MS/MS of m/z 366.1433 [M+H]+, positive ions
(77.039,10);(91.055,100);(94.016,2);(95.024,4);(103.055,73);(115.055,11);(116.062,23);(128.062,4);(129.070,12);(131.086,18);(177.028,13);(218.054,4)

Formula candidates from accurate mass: C18H18F3N3O2 (+2.5 ppm), C20H19N3O4 (-4.2 ppm), C12H23F4N3O3S (-9.9 ppm); 90 CHNOPSFCl formulas within 10 ppm. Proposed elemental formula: C18H18F3N3O2. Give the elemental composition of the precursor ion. C18H19F3N3O2+. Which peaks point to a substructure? 77.039 = phenyl. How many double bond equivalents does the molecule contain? 10. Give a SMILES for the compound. CN(CC1(c2ccccc2)CC1)C(=O)c1ccc(OCC(F)(F)F)nn1. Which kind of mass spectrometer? Bruker timsTOF Pro 2. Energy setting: 60 eV. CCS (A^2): 177.1.
